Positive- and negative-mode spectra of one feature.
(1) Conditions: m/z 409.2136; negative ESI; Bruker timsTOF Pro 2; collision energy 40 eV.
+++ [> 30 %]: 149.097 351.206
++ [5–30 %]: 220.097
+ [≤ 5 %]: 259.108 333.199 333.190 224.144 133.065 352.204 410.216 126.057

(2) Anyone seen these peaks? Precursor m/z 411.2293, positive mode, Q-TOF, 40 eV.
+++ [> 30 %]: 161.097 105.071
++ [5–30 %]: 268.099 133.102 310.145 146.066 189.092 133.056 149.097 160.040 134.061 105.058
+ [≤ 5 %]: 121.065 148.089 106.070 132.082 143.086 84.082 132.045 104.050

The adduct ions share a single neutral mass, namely 410.2209 from 409.2136 as [M-H]-, 410.2220 from 411.2293 as [M+H]+.
{"formula": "C24H30N2O4", "fragments": "from the [M-H]- precursor, 351.206 C22H27N2O2-, 259.108 C14H15N2O3-, 149.097 C10H13O-", "smiles": "Cc1ccc(C(C)C)c(OCC(=O)Nc2cccc(C(=O)N3CCCC(O)C3)c2)c1", "name": "N-[3-(3-hydroxypiperidine-1-carbonyl)phenyl]-2-[5-methyl-2-(propan-2-yl)phenoxy]acetamide"}
